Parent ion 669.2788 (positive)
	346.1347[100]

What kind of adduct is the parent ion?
[2M+Na]+
Which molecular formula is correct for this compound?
C16H19F2N3O2
Instrument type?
Bruker timsTOF Pro 2
Collision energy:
20 eV
CCS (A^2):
248.8
